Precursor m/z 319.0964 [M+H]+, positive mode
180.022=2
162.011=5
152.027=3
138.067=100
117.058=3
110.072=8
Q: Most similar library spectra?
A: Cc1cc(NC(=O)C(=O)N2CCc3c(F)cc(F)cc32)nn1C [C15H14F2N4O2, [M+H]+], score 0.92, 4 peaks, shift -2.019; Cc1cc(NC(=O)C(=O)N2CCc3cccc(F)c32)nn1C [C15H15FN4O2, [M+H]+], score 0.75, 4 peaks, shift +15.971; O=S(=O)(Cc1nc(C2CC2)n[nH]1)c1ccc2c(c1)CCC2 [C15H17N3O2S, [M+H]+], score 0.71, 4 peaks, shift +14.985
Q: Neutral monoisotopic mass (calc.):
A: 318.0884
Q: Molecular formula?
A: C15H15ClN4O2
Q: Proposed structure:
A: Cc1cc(NC(=O)C(=O)N2CCc3cc(Cl)ccc32)nn1C
Q: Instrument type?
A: Bruker timsTOF Pro 2
Q: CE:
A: 40 eV
Q: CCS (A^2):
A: 179.0
